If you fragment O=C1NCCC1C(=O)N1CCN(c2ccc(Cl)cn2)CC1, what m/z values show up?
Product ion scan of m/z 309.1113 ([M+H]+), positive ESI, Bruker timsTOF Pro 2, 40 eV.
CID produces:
[111.056,43]; [111.996,20]; [112.040,68]; [155.037,1000]; [155.082,39]; [181.054,52]; [198.079,302]
CCS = 163.8
